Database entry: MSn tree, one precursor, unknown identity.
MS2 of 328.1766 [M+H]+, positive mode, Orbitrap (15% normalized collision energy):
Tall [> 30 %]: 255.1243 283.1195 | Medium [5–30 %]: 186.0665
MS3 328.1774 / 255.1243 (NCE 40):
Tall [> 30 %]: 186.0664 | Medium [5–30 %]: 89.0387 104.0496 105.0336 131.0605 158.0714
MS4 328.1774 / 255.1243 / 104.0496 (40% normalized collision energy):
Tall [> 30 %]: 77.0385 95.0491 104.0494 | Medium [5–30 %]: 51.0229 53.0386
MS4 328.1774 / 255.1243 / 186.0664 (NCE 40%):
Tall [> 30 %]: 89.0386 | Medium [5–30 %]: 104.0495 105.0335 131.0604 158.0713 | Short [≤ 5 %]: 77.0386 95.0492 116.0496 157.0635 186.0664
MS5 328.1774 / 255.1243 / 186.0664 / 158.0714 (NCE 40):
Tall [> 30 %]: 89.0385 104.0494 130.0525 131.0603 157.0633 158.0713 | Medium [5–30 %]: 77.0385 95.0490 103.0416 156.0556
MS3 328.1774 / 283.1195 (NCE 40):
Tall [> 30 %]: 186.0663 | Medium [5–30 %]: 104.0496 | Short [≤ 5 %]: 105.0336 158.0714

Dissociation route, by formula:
C17H22N5O2+, minus C3H7NO gives C14H15N4O+, minus C7H9N3O gives C7H6N+
C17H22N5O2+, minus C3H7NO gives C14H15N4O+, minus C4H7N gives C10H8N3O+, minus CO gives C9H8N3+
C17H22N5O2+, minus C2H7N gives C15H15N4O2+
Formula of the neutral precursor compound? C17H21N5O2
Putative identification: N,N-dimethyl-1-{4-[(1H-1,2,4-triazol-1-yl)methyl]benzoyl}pyrrolidine-2-carboxamide
Annotated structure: CN(C)C(=O)C1CCCN1C(=O)c1ccc(Cn2cncn2)cc1
